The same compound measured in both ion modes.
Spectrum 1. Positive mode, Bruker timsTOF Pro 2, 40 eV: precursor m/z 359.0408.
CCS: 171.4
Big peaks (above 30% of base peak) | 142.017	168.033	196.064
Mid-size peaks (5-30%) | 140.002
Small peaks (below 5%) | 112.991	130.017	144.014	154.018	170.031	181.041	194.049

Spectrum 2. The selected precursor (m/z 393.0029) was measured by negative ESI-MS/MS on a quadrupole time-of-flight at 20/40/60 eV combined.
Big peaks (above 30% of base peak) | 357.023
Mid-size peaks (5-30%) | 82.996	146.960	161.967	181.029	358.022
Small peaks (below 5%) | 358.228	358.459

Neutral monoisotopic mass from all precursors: 358.0335 from 359.0408 as [M+H]+, 358.0335 from 393.0029 as [M+Cl]-.
formula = C13H15ClN4O2S2
fragments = from the [M+Cl]- precursor, 357.023 C13H14ClN4O2S2-, 82.996 C4H3S-
smiles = O=S(=O)(NC1CCN(c2ncc(Cl)cn2)CC1)c1cccs1
